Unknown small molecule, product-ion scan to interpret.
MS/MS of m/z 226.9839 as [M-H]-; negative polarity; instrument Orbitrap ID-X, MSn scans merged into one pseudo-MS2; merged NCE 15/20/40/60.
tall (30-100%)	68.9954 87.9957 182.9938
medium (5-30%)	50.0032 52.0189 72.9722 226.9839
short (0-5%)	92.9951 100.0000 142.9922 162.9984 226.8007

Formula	C6H4ClF3N2O2
Name	4-chloro-1-methyl-5-(trifluoromethyl)-1H-pyrazole-3-carboxylic acid
Smiles	Cn1nc(C(=O)O)c(Cl)c1C(F)(F)F
